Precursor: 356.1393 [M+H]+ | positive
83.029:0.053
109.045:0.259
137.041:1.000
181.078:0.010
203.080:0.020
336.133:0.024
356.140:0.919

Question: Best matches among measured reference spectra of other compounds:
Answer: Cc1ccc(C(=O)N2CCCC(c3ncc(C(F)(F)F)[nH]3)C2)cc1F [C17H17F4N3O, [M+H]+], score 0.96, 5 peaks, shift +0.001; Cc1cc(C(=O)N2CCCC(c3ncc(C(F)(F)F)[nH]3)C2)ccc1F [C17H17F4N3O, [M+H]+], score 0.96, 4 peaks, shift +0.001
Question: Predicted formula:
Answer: C17H17F4N3O
Question: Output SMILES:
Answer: C1CC(c2ncc(C(F)(F)F)[nH]2)CN(C(=O)c2cc(C)ccc2F)C1
Question: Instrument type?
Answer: Bruker timsTOF Pro 2
Question: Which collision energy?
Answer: 20/40/60 eV combined
Question: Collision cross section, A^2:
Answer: 176.9
